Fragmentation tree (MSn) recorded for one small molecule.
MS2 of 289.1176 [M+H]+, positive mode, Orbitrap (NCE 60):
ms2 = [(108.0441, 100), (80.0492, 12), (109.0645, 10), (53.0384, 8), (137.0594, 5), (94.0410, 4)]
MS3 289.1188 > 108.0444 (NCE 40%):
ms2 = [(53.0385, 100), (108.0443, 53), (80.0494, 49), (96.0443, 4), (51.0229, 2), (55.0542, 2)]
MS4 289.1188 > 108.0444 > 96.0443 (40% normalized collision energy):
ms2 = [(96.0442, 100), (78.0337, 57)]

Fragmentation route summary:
C15H17N2O4+ -(C9H11NO3)-> C6H6NO+ -(C)-> C5H6NO+
1. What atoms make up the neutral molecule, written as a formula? C15H16N2O4
2. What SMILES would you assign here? COc1ccc(C(NC(=O)c2c[nH]cc2C)C(=O)O)cc1
